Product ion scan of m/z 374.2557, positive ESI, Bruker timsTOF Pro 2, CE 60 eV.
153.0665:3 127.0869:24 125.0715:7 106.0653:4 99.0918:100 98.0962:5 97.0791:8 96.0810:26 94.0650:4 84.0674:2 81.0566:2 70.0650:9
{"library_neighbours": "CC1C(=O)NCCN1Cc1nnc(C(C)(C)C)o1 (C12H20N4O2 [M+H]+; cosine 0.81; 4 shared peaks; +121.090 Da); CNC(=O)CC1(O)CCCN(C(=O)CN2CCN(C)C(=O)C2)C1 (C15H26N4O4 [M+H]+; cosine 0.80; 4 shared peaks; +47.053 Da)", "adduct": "[M+H]+", "candidate_formulas": "C17H32FN5O3 (-1.3 ppm), C20H31N5O2 (+1.7 ppm), C14H33F2N5O4 (-4.4 ppm), C20H36FNO2S (+9.0 ppm); 20 CHNOPSFCl formulas within 10 ppm", "formula": "C20H31N5O2", "smiles": "CN1CCN(CC(=O)N(C)C2CCN(CCc3ccccn3)CC2)CC1=O"}
